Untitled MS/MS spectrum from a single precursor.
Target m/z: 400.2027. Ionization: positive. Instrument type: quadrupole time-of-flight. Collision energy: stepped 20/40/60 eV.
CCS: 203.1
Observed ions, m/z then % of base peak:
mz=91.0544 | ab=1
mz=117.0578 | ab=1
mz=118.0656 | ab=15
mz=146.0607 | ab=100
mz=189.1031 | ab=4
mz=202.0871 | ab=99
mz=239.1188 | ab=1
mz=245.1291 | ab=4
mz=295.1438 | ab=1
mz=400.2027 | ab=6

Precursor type [M+H]+; M(neutral) = 400.2027 - 1.0073 = 399.1954 Da.
10 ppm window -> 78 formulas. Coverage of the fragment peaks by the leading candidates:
C22H26FN3O3 -1.0 ppm, 100%
C25H25N3O2 +1.9 ppm, 100%
C15H23F2N9O2 +2.9 ppm, 100%
Tie-break: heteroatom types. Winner C25H25N3O2 (+1.9 ppm, RDBE 15); runner-up C22H26FN3O3 needs more element kinds.
Main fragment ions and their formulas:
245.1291 C14H17N2O2+, loss of C11H9N
202.0871 C12H12NO2+, loss of C13H14N2
189.1031 C11H13N2O+, loss of C14H13NO
146.0607 C9H8NO+, loss of C16H18N2O
118.0656 C8H8N+, loss of C17H18N2O2
Structural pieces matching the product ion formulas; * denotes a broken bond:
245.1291 *CCN(*)C(=O)c1ccc2c(c1)CCN2C(=O)CC
202.0871 *C(=O)c1ccc2c(c1)CCN2C(=O)CC
118.0656 *c1ccc2c(c1)CCN2*
It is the C25H25N3O2 compound drawn as CCC(=O)N1CCc2cc(C(=O)N3CCn4cccc4C3c3ccccc3)ccc21.
